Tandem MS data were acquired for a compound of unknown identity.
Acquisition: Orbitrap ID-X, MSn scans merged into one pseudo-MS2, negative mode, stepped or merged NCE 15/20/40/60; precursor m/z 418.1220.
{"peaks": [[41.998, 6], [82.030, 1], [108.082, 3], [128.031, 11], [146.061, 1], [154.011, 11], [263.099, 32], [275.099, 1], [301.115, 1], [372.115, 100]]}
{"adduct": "[M+HCOO]-", "formula": "C19H17F2N3O3", "smiles": "C#CCNC(=O)C(=O)c1c(C)c(C(=O)Nc2ccc(F)c(F)c2)n(C)c1C", "name": "GLP-26"}
